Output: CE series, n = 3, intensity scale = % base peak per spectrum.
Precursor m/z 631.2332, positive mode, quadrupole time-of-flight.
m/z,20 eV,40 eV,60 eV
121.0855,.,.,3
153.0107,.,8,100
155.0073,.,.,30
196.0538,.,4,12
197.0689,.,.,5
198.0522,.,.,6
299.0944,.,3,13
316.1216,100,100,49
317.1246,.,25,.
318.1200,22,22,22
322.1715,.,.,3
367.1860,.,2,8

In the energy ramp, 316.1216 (C17H19ClN3O+) starts as the base peak and 153.0107 (C8H6ClO+) ends as it.
Question: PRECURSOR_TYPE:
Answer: [2M+H]+
Question: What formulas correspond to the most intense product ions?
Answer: 316.1216 C17H19ClN3O+, 299.0944 C17H16ClN2O+, 196.0538 C10H11ClNO+, 153.0107 C8H6ClO+
Question: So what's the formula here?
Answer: C17H18ClN3O
Question: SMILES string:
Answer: Cc1cc(C(=O)N2CCNC(c3cccnc3)C2)ccc1Cl
